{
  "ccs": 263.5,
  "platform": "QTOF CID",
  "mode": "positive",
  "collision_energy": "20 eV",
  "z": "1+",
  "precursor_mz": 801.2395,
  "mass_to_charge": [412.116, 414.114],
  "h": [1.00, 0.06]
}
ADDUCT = [2M+Na]+
NEUTRAL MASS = 389.1255
FORMULA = C18H20ClN5O3
